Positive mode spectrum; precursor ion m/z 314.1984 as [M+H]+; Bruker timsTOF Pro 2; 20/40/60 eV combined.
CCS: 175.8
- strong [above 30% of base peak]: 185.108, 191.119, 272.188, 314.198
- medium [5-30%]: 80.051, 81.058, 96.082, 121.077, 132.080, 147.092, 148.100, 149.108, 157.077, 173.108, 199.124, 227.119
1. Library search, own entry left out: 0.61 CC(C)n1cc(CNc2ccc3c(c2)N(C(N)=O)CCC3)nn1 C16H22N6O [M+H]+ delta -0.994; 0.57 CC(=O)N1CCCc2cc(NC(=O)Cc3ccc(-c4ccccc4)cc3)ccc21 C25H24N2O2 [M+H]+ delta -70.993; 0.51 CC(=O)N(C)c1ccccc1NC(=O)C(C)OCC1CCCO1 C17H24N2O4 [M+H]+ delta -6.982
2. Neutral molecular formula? C17H23N5O
3. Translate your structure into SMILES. CC(=O)Nc1cccc2c1CCCN2Cc1cn(C(C)C)nn1
